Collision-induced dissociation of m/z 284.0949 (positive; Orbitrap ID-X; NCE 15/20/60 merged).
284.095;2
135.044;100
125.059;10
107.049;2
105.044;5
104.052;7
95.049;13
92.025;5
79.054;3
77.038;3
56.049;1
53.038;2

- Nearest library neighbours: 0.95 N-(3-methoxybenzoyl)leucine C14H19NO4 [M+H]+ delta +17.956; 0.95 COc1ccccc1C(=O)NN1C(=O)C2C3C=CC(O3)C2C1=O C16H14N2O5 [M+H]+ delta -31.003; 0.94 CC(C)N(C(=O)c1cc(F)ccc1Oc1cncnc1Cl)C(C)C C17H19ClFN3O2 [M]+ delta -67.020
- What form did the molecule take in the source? [M+H]+
- Molecular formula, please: C13H17NO4S
- Which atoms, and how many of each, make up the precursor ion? C13H18NO4S+
- Degree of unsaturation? 6
- Connectivity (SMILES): c1(C(=O)NC(CCSC)C(=O)O)ccc(OC)cc1
